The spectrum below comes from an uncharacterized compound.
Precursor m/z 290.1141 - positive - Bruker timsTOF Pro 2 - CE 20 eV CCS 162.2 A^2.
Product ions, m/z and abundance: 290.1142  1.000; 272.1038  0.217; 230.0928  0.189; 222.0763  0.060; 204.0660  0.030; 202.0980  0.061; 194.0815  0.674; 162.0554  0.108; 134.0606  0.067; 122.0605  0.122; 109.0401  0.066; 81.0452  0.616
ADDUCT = [M+H]+
FORMULA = C14H15N3O4
SMILES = COC(=O)COc1cccc(NC(=O)Cn2cccn2)c1
